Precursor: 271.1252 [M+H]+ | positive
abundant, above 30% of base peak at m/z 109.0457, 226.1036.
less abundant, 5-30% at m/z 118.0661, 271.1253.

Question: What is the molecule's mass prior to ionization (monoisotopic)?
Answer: 270.1168
Question: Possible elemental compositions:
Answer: C13H16F2N2O2 (-0.2 ppm), C16H15FN2O (+4.0 ppm), C9H23N2O3PS (+4.5 ppm), C11H21F2O3P (-6.3 ppm), C13H19FN2OS (-8.5 ppm); 22 CHNOPSFCl formulas within 10 ppm
Question: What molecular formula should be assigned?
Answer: C16H15FN2O
Question: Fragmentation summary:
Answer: 226.1036 C15H13FN+, 109.0457 C7H6F+
Question: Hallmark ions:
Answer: 109.0457 = fluorobenzyl
Question: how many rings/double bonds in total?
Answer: 10
Question: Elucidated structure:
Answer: NC(=O)C1Cc2ccccc2N1Cc1ccc(F)cc1
Question: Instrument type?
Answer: Bruker timsTOF Pro 2
Question: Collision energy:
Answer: 20 eV
Question: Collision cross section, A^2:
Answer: 159.2
